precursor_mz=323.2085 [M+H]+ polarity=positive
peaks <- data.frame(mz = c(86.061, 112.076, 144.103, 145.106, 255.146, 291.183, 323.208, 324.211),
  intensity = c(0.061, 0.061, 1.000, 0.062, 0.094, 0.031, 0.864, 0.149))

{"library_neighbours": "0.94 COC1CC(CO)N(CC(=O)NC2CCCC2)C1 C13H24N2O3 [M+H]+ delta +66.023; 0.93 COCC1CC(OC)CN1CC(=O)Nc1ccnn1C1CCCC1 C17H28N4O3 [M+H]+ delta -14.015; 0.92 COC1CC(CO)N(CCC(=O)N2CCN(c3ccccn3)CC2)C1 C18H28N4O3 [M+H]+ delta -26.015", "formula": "C16H26N4O3", "fragments": "255.146 C11H19N4O3+; 144.103 C7H14NO2+; 112.076 C6H10NO+", "name": "N-(1-cyclopentyl-1H-pyrazol-5-yl)-2-[(2S,4R)-2-(hydroxymethyl)-4-methoxypyrrolidin-1-yl]acetamide", "smiles": "COC1CC(CO)N(CC(=O)Nc2ccnn2C2CCCC2)C1", "instrument": "Bruker timsTOF Pro 2", "collision_energy": "stepped 20/40/60 eV", "ccs": "178.7"}
